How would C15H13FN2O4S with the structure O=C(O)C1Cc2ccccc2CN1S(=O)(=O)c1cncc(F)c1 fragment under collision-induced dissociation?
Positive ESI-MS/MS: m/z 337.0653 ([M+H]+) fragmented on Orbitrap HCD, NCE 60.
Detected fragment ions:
Low abundance, up to 5% | 71.0287,86.0397,114.0346,129.0216,132.0802 [C9H10N+],176.0704 [C10H10NO2+]
Less abundant, 5 to 30% | 97.0319,98.0396 [C5H5FN+]
Abundant, over 30% | 130.0647 [C9H8N+]
